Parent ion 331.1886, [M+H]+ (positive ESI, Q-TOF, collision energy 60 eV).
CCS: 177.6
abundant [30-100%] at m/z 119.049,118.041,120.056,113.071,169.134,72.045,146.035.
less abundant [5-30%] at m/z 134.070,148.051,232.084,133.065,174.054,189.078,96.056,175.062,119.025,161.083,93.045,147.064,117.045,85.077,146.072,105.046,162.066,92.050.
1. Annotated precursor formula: C16H23N6O2+
2. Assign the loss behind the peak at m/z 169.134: C7H6N4O
3. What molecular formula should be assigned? C16H22N6O2
4. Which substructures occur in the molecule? amide, urea, pyridine, piperazine
5. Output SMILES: CN(C)C(=O)N1CCN(C(=O)c2ccc3nncn3c2)C(C)(C)C1
